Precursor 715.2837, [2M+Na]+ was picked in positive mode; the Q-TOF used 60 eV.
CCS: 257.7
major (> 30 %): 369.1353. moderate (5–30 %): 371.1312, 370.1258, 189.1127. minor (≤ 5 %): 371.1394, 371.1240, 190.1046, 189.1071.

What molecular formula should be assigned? C17H22N4O2S.
